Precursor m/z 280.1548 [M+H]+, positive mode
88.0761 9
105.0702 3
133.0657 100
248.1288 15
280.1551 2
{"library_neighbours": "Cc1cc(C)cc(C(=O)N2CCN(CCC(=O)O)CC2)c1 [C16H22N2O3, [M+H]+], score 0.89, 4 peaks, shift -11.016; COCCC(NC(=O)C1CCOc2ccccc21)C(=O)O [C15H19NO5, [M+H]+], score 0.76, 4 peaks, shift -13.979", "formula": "C15H21NO4", "rdbe": "6", "smiles": "COCCN(CCC(=O)O)C(=O)c1cc(C)cc(C)c1", "instrument": "Bruker timsTOF Pro 2", "collision_energy": "20 eV", "ccs": "164.6"}
